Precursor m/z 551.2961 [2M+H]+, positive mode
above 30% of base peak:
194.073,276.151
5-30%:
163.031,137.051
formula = C15H18FN3O
precursor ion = C30H37F2N6O2+
smiles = CN(C(=O)c1ccc2[nH]cnc2c1F)C1(C)CCCC1
instrument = Bruker timsTOF Pro 2
collision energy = 20/40/60 eV combined
ccs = 227.4
